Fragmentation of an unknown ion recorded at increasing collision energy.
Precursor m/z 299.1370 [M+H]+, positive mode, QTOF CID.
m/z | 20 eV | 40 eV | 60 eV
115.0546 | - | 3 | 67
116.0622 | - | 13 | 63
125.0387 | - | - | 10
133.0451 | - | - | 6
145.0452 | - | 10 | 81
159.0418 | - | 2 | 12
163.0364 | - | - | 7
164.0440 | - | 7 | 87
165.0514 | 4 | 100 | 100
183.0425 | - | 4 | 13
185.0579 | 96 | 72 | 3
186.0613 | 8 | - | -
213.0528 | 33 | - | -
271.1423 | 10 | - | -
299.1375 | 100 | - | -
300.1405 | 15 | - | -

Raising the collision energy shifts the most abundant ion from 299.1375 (C15H18F3N2O+) to 165.0514 (C10H7F2+).
Dominant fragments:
271.1423 C14H18F3N2+; 213.0528 C11H8F3O+; 185.0579 C10H8F3+; 183.0425 C10H6F3+; 165.0514 C10H7F2+; 159.0418 C8H6F3+; 145.0452 C10H6F+; 116.0622 C9H8+
Which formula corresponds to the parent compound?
C15H17F3N2O
What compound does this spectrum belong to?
(3R)-1-{1-[3-(trifluoromethyl)phenyl]cyclopropanecarbonyl}pyrrolidin-3-amine
Give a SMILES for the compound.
NC1CCN(C(=O)C2(c3cccc(C(F)(F)F)c3)CC2)C1
